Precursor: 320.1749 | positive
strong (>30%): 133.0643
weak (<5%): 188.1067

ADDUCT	[M+H]+
FORMULA	C20H21N3O
FRAGMENTS	133.0643 C9H9O+
SMILES	Cc1nc2ccccc2n1C1CN(Cc2ccc3c(c2)CCO3)C1
INSTRUMENT	Orbitrap ID-X
COLLISION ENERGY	NCE 30
